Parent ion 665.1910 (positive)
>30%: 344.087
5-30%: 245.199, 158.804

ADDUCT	[2M+Na]+
FORMULA	C19H15NO4
INSTRUMENT	Bruker timsTOF Pro 2
COLLISION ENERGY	20/40/60 eV combined
CCS	291.4
